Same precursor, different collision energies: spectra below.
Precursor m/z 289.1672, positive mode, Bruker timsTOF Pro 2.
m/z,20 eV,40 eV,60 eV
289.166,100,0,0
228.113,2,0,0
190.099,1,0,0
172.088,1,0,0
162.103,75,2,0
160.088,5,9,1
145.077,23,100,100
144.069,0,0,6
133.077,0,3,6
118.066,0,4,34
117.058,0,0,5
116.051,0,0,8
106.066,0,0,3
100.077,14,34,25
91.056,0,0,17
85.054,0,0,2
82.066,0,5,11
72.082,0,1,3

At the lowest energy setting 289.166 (C15H21N4O2+) is the base peak; at the highest, 145.077 (C9H9N2+) is.
1. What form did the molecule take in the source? [M+H]+
2. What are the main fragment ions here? 162.103 C9H12N3+, 145.077 C9H9N2+, 100.077 C5H10NO+, 82.066 C5H8N+
3. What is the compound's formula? C15H20N4O2
4. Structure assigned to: (2R,3S)-2-methyl-N-[(5-methyl-1H-1,3-benzodiazol-2-yl)methyl]morpholine-3-carboxamide
5. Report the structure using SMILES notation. Cc1ccc2[nH]c(CNC(=O)C3NCCOC3C)nc2c1
